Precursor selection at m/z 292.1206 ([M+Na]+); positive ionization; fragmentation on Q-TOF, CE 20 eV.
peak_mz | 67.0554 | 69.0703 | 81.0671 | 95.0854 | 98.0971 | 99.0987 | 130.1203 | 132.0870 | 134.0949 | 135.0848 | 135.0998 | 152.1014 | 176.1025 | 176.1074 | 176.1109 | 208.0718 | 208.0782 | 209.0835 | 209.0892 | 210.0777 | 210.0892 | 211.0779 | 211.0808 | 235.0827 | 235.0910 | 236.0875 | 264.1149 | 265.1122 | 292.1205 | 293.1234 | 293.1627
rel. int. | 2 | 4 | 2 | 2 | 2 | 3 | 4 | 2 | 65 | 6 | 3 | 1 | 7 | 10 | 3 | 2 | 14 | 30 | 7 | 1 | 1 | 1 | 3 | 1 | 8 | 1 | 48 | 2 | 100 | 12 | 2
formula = C11H19N5OS
smiles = CN(C(=O)CSc1nnnn1C)C1CCCCC1
